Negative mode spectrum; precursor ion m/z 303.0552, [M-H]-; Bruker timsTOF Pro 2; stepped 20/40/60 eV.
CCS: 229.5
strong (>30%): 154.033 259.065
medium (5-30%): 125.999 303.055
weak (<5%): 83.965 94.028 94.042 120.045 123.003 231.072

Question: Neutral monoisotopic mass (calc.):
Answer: 304.0630
Question: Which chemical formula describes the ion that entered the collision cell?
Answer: C13H11N4O3S-
Question: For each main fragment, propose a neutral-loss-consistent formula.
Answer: 259.065 C12H11N4OS-
Question: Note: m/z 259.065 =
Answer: C12H11N4OS-
Question: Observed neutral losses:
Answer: CO2 (carbon dioxide) to 259.065
Question: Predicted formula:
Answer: C13H12N4O3S
Question: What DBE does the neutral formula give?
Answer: 10
Question: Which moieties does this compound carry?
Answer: carboxylic acid; amide; pyrrolidine; thiazole; pyrimidine
Question: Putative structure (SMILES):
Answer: c1(-c2nc(C(=O)N3CCCC3C(=O)O)cs2)ncccn1
Question: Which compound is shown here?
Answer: 1-[2-(pyrimidin-2-yl)-1,3-thiazole-4-carbonyl]pyrrolidine-2-carboxylic acid
